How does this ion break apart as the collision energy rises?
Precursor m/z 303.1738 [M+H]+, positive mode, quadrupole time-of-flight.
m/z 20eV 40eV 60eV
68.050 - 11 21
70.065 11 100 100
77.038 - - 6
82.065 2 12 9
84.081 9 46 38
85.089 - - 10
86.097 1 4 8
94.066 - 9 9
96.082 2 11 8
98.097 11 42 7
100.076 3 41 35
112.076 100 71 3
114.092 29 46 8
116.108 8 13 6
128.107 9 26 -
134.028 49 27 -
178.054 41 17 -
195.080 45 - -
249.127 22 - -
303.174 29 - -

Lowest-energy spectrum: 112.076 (C6H10NO+) on top. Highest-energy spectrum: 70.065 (C4H8N+) on top.
1. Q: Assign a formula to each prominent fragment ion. 249.127 C10H21N2O3S+, 195.080 C6H15N2O3S+, 178.054 C6H12NO3S+, 134.028 C4H8NO2S+, 116.108 C6H14NO+, 114.092 C6H12NO+, 112.076 C6H10NO+, 100.076 C5H10NO+
2. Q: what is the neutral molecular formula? C14H26N2O3S
3. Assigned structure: CC1CN(S(=O)(=O)N(CC2CC2)CC2CC2)C(C)CO1
4. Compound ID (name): N,N-bis(cyclopropylmethyl)-2,5-dimethylmorpholine-4-sulfonamide
